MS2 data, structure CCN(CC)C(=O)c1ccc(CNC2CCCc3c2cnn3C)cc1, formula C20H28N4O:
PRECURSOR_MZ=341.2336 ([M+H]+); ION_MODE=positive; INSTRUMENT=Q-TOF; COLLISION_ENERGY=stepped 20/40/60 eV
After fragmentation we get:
91.054 3 C7H7+
94.065 5 C6H8N+
108.081 2 C7H10N+
135.092 100 C8H11N2+
137.106 3 C8H13N2+
162.103 5 C9H12N3+
163.110 4
268.145 20 C16H18N3O+
341.234 42 C20H29N4O+
